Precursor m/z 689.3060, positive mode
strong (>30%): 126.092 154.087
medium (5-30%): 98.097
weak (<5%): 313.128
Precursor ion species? [2M+H]+
Calc. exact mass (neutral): 344.1485
Empirical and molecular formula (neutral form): C17H20N4O4
Q: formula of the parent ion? C34H41N8O8+
Please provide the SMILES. COC(=O)c1n[nH]c2ccc(NC(=O)CN3CCCCCC3=O)cc12
Which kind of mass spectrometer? Bruker timsTOF Pro 2
Energy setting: 60 eV
Collision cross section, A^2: 249.6
